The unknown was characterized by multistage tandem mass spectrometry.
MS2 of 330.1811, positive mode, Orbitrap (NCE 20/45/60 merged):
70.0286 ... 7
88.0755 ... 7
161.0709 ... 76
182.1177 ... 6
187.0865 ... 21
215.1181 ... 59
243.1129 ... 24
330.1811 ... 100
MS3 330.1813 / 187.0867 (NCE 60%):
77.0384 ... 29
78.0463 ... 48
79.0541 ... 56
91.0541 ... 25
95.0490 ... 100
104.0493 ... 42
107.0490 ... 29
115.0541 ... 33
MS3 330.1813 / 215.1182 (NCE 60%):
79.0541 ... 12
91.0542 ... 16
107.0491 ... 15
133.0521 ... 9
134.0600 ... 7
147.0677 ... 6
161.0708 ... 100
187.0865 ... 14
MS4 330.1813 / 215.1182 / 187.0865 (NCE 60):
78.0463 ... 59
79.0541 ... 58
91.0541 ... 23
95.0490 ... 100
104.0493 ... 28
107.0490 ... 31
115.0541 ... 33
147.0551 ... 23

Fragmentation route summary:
C18H24N3O3+, minus C7H13NO2 gives C11H11N2O+
C18H24N3O3+, minus C5H9NO2 gives C13H15N2O+, minus C2H4 gives C11H11N2O+
Question: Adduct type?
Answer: [M+H]+
Question: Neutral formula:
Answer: C18H23N3O3
Question: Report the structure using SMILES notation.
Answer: Cc1ccc2oc(N3CCC(C(=O)N4CCOCC4)CC3)nc2c1
